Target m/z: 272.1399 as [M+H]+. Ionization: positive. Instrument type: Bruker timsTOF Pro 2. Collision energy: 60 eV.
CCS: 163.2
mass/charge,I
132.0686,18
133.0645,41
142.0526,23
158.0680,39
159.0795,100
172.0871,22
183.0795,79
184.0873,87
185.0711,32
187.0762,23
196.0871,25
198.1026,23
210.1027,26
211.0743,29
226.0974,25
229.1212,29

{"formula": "C15H17N3O2", "groups": "methoxy, aniline nitrogen, benzene ring, pyrimidine", "smiles": "COc1ccc(-c2ccnc(NC3CCOC3)n2)cc1"}
